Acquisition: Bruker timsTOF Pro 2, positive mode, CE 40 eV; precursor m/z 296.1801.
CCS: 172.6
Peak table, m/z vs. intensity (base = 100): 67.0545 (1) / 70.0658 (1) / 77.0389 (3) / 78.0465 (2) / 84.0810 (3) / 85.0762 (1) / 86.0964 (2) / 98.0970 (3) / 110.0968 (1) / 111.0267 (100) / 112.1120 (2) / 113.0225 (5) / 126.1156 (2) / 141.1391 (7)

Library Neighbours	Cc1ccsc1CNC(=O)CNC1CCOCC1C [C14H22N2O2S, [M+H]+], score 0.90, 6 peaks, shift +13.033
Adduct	[M+H]+
Neutral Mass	295.1718
Formula	C15H25N3OS
Precursor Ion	C15H26N3OS+
Smiles	Cc1ccc(CNC(=O)CN2CCN(C)C(C)(C)C2)s1
